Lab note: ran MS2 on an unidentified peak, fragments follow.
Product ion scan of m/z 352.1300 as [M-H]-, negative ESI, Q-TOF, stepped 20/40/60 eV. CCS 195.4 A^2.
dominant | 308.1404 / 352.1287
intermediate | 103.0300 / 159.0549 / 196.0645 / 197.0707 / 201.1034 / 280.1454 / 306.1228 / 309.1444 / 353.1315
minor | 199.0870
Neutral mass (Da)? 353.1376
PRECURSOR_FORMULA: C19H18N3O4-
Propose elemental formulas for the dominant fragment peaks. 308.1404 C18H18N3O2-; 306.1228 C18H16N3O2-; 280.1454 C17H18N3O-; 201.1034 C12H13N2O-; 199.0870 C12H11N2O-; 196.0645 C12H8N2O-; 159.0549 C9H7N2O-; 103.0300 C6H3N2-
Can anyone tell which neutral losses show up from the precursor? CO2 (carbon dioxide) to 308.1404, CH2O2 (formic acid (or H2O + CO)) to 306.1228
Molecular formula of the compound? C19H19N3O4
In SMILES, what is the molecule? O=C(Nc1cccc(C(=O)N2CCCCC2C(=O)O)c1)c1ccccn1
